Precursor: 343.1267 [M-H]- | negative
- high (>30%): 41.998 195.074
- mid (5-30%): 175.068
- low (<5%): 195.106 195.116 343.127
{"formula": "C16H19F3N2O3", "precursor_ion": "C16H18F3N2O3-", "groups": "carboxylic acid; urea; benzene ring; piperidine; trifluoromethyl", "smiles": "O=C(O)C(CNC(=O)N1CCC(C(F)(F)F)CC1)c1ccccc1", "instrument": "Orbitrap ID-X", "collision_energy": "NCE 20%"}
